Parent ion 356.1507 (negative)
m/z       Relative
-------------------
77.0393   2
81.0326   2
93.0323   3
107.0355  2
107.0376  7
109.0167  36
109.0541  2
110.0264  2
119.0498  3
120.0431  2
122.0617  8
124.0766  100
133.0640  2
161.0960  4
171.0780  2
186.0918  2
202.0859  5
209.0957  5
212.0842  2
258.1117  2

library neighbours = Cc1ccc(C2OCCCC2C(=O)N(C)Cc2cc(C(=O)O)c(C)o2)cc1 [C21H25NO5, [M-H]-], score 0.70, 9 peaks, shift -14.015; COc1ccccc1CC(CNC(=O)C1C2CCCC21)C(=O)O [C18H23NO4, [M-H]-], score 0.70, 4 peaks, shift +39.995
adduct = [M-H]-
neutral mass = 357.1576
formula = C20H23NO5
groups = carboxylic acid, amide, benzene ring, furan
smiles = c1c(CN(C)C(=O)C2CCCOC2c2ccccc2)oc(C)c1C(=O)O
instrument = Bruker timsTOF Pro 2
collision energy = 60 eV
ccs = 192.7
